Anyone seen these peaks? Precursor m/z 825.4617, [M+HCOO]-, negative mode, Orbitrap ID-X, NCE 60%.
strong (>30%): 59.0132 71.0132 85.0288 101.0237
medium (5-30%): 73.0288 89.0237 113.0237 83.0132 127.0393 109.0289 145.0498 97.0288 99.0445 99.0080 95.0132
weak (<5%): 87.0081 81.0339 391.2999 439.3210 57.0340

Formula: C42H68O13
Smiles: CC1OC(OC2CCC3(C)C(CCC4(C)C3C=CC3=C5CC(C)(C)CCC5(CO)C(O)CC34C)C2(C)CO)C(O)C(OC2OC(CO)C(O)C(O)C2O)C1O
Name: saikosaponin B
Main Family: Apiaceae
